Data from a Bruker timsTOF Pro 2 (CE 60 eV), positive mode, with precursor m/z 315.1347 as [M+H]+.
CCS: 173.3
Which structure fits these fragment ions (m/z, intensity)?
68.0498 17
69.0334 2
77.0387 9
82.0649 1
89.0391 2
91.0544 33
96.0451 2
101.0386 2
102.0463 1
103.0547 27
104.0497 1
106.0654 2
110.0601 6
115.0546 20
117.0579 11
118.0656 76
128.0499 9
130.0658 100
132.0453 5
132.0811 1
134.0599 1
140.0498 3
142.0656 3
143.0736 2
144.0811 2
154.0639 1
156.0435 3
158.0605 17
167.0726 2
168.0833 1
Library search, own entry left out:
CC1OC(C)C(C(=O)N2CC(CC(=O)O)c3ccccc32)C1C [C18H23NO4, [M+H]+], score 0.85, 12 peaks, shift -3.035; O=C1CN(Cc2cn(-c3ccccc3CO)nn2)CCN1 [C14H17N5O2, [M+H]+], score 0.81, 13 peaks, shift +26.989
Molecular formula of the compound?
C17H18N2O4
Which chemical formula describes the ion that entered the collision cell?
C17H19N2O4+
Top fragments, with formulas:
130.0658 C9H8N+; 118.0656 C8H8N+; 115.0546 C9H7+; 103.0547 C8H7+; 91.0544 C7H7+
Which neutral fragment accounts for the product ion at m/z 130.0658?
C8H11NO4
Key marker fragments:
91.0544 = benzyl/tropylium, 77.0387 = phenyl
Structure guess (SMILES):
Cc1noc(C)c1CC(=O)N1CC(CC(=O)O)c2ccccc21
